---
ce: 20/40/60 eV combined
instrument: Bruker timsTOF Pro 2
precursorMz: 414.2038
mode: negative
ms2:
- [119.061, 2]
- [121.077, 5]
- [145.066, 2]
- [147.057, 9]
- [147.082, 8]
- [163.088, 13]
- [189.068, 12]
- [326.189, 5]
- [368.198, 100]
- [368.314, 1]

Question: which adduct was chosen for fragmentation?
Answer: [M+HCOO]-
Question: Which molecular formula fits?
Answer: C21H27N3O3
Question: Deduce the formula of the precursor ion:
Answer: C22H28N3O5-
Question: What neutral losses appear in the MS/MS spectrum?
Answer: CH2O2 (formic acid from the adduct) to 368.198
Question: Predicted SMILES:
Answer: CC(=O)Nc1cccc(CNC(=O)NCC(CO)Cc2ccc(C)cc2)c1
Question: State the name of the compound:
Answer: N-(3-{[({3-hydroxy-2-[(4-methylphenyl)methyl]propyl}carbamoyl)amino]methyl}phenyl)acetamide
